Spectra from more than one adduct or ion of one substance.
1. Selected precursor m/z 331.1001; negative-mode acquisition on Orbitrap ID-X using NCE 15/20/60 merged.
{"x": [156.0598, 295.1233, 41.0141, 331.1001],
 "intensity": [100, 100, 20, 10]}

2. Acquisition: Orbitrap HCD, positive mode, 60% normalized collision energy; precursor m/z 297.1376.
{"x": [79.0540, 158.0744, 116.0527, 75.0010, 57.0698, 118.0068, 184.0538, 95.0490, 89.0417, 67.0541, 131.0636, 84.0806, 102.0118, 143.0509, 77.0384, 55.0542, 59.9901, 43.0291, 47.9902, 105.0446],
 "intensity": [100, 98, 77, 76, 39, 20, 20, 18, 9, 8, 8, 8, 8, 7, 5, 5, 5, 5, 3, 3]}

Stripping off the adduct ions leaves 296.1307 from 331.1001 as [M+Cl]-; 296.1303 from 297.1376 as [M+H]+.
Q: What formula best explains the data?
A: C13H20N4O2S
Q: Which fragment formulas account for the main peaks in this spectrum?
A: from the [M+H]+ precursor, 184.0538 C7H10N3OS+, 158.0744 C6H12N3S+, 95.0490 C6H7O+, 79.0540 C6H7+, 57.0698 C4H9+
Q: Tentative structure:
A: CC(C)(C)c1nsc(NC(=O)NC2C=CC(CO)C2)n1
